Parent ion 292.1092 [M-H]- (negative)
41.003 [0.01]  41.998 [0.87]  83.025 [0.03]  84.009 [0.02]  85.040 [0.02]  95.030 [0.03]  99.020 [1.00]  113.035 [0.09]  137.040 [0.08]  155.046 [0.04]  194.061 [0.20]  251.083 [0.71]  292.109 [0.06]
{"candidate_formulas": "C9H16F5N3O2 (+0.7 ppm), C9H17ClFN7O (-0.8 ppm), C10H15N9S (-2.2 ppm), C11H21Cl2N5 (-3.2 ppm), C14H16FN3O3 (-3.7 ppm); 15 CHNOPSFCl formulas within 5 ppm", "formula": "C14H16FN3O3", "fragments": "137.040 C8H6FO-; 113.035 C4H5N2O2-; 95.030 C6H4F-; 41.998 CNO-", "smiles": "Cc1nocc1NC(=O)NCC(C)(O)c1ccc(F)cc1", "instrument": "Orbitrap ID-X, MSn scans merged into one pseudo-MS2", "collision_energy": "stepped or merged NCE 15/20/40/60"}
